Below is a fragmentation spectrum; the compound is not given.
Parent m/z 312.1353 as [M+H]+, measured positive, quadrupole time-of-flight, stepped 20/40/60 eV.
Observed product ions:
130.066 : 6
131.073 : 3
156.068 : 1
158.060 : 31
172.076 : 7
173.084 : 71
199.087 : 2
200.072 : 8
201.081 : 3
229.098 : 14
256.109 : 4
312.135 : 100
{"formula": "C17H17N3O3", "smiles": "COc1ccc2nc(C)cc(C(=O)NCc3cc(C)on3)c2c1"}
